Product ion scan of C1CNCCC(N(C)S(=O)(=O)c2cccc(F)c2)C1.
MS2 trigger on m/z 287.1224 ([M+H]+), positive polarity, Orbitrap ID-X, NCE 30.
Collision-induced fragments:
98.0966 <1000>, 44.0496 <156>
